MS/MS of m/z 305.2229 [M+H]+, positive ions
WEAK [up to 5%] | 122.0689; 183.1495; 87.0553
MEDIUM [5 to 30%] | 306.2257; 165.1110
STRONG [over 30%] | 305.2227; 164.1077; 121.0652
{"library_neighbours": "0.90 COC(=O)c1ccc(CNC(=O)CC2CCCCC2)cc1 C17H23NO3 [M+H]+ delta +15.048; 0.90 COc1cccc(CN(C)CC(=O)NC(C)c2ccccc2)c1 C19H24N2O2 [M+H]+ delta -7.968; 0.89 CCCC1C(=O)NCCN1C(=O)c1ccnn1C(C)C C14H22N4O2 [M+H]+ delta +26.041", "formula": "C18H28N2O2", "fragments": "183.1495 C10H19N2O+, 164.1077 C10H14NO+, 121.0652 C8H9O+", "smiles": "COc1cccc(CN(C)CC(=O)NC2CCCCC2C)c1", "instrument": "Bruker timsTOF Pro 2", "collision_energy": "20 eV", "ccs": "180.6"}
